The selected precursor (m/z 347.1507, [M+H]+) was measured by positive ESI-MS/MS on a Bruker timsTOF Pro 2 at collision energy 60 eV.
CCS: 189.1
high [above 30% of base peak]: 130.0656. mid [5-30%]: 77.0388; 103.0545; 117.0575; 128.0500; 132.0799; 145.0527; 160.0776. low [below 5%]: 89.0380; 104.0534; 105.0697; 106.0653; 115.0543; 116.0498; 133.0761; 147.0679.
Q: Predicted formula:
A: C20H18N4O2
Q: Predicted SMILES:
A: c12cccc(OC)c1c(CC(=O)Nc1cccc(-c3cn[nH]c3)c1)c[nH]2
